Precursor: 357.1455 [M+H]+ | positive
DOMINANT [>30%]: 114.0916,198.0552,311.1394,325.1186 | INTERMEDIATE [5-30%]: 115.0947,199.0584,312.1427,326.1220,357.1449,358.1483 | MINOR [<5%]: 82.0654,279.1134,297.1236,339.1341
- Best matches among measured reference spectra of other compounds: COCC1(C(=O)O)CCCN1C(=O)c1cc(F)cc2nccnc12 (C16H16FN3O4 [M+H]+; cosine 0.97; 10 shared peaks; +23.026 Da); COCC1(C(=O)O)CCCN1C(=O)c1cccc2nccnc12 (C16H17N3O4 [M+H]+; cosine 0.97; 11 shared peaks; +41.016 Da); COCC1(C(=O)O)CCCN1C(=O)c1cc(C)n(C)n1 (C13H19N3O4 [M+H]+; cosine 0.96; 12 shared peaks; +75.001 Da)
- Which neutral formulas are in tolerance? C16H21FN2O6 (-0.4 ppm), C14H21ClF4N4 (-2.4 ppm), C19H20N2O5 (+2.8 ppm), C11H24N4O7S (+4.6 ppm); 78 CHNOPSFCl formulas within 10 ppm
- Elemental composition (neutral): C19H20N2O5
- Name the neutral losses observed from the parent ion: CH2O2 (formic acid (or H2O + CO)) to 311.1394
- What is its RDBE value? 11
- Canonical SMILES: COCC1(C(=O)O)CCCN1C(=O)c1ncccc1Oc1ccccc1
- So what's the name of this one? 2-(methoxymethyl)-1-(3-phenoxypyridine-2-carbonyl)pyrrolidine-2-carboxylic acid
- Instrument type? Bruker timsTOF Pro 2
- Collision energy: 20 eV
- CCS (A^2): 179.5
